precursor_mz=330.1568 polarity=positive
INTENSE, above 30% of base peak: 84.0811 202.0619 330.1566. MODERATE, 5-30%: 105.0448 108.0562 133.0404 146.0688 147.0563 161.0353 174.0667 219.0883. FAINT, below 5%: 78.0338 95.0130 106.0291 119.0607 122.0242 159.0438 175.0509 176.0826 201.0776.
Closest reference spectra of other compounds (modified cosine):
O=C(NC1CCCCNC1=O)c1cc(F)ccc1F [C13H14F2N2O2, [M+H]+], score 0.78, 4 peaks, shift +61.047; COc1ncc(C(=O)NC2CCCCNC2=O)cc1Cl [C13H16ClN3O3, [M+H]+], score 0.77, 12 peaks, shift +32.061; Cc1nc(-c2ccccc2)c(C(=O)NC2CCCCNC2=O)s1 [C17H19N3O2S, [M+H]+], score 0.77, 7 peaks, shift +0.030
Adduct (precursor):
[M+H]+
What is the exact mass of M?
329.1488
Candidate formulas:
C10H25Cl2N7O (-0.7 ppm), C16H19N5O3 (+2.2 ppm), C11H19F4N5O2 (+6.2 ppm), C15H23NO7 (+6.3 ppm), C11H17F2N9O (-8.8 ppm); 41 CHNOPSFCl formulas within 10 ppm
What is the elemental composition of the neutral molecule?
C16H19N5O3
Assign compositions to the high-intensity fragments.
219.0883 C10H11N4O2+; 202.0619 C10H8N3O2+; 174.0667 C9H8N3O+; 147.0563 C8H7N2O+; 84.0811 C5H10N+
Proposed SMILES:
Cn1cc(-n2cc(C(=O)NC3CCCCNC3=O)ccc2=O)cn1
Instrument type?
Bruker timsTOF Pro 2
Collision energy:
stepped 20/40/60 eV
CCS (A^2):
185.1
